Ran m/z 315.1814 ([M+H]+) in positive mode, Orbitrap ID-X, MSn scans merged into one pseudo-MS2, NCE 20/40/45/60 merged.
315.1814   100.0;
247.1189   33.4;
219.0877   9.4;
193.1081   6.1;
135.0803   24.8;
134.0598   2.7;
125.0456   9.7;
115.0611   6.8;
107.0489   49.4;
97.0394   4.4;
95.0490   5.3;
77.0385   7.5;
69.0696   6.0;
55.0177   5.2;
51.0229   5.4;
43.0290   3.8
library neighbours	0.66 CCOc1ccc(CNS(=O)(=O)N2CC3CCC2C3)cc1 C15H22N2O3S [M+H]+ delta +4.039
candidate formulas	C17H22N4O2 (-0.5 ppm), C17H30OS2 (+1.0 ppm), C14H26ClF3N2 (+1.5 ppm), C9H26N6O4S (+1.6 ppm), C14H23FN4O3 (-4.1 ppm); 16 CHNOPSFCl formulas within 5 ppm
formula	C17H22N4O2
smiles	CCOc1ccc(Cc2n[nH]c(NC3CCCC3)nc2=O)cc1
